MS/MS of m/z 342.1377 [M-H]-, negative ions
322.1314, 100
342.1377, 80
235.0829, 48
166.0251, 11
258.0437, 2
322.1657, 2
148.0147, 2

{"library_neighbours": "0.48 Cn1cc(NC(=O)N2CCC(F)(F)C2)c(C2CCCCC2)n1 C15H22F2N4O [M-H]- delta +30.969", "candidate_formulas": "C14H19F2N5O3 (-1.8 ppm), C10H26N5O4PS (+1.9 ppm), C9H19F6N5O2 (+2.0 ppm); 23 CHNOPSFCl formulas within 5 ppm", "formula": "C14H19F2N5O3", "smiles": "O=C(Cn1cc(NC(=O)N2CCC(F)(F)C2)cn1)N1CCOCC1", "instrument": "Orbitrap ID-X", "collision_energy": "20% (normalized)"}
